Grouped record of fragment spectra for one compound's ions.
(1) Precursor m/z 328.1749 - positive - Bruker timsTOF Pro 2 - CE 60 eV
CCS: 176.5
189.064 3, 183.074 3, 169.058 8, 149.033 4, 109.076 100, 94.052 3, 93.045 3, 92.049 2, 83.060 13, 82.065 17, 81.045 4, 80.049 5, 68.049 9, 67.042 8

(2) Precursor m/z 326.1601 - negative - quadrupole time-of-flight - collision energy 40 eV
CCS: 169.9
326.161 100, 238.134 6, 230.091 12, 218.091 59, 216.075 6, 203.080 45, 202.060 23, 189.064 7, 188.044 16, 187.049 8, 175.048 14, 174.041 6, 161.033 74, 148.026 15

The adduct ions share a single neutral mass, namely 327.1676 from 328.1749 as [M+H]+; 327.1674 from 326.1601 as [M-H]-.
Q: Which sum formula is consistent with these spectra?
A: C15H20F3N5
Q: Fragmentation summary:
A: from the [M+H]+ precursor, 169.058 C8H7F2N2+, 109.076 C6H9N2+, 83.060 C4H7N2+, 82.065 C5H8N+, 68.049 C4H6N+
Q: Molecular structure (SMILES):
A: C(F)(F)(F)c1cc(C2CCCN(CCc3cnn(C)c3)C2)n[nH]1
